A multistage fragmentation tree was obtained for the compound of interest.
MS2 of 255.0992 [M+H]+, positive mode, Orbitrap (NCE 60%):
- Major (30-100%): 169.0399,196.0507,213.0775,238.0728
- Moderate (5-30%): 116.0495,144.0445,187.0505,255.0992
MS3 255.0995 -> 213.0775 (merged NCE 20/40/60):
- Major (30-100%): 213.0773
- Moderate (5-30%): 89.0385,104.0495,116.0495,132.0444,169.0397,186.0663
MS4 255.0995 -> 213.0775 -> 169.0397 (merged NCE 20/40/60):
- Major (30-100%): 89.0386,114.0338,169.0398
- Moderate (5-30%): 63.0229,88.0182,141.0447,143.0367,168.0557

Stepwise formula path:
C12H11N6O+ -(CH2N2)-> C11H9N4O+ -(CH4N2)-> C10H5N2O+
Question: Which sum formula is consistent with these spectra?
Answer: C12H10N6O
Question: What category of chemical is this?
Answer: Organoheterocyclic compounds / Pteridines and derivatives
Question: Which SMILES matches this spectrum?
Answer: Nc1nc(N)c2nc(-c3cccc(O)c3)cnc2n1
